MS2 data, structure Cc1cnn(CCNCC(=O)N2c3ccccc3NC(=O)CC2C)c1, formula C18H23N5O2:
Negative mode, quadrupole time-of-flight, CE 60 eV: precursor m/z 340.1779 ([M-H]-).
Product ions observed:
0-5%: m/z 130.054 [C8H6N2-], 159.057 [C9H7N2O-]
5-30%: m/z 81.046 [C4H5N2-], 107.061 [C6H7N2-], 133.078 [C8H9N2-]
30-100%: m/z 117.046 [C7H5N2-], 131.062 [C8H7N2-], 133.041 [C7H5N2O-]
CCS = 180.3
